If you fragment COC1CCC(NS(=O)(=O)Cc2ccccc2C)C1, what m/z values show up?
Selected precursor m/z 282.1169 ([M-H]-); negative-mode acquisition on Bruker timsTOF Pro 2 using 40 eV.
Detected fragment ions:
tall (> 30 %): 63.963 [O2S-], 64.971 [HO2S-], 178.054 [C6H12NO3S-]
medium (5–30 %): 127.009 [C5H5NOS-], 146.027 [C5H8NO2S-], 159.035 [C6H9NO2S-], 177.048 [C6H11NO3S-]
short (≤ 5 %): 78.975 [HNO2S-], 80.052 [C5H6N-], 110.007
CCS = 167.1
